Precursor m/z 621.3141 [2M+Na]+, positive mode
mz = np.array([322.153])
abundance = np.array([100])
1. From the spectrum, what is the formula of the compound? C17H21N3O2
2. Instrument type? Bruker timsTOF Pro 2
3. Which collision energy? 40 eV
4. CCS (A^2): 249.7
